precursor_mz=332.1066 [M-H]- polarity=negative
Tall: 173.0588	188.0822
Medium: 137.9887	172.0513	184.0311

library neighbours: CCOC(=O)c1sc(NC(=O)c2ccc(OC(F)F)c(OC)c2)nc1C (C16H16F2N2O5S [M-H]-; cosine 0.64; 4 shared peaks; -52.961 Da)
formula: C16H19N3O3S
groups: ester, amide, aniline nitrogen, benzene ring, thiazole
smiles: CCOC(=O)c1sc(NC(=O)c2ccc(N(C)C)cc2)nc1C
instrument: Orbitrap ID-X
collision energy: NCE 60
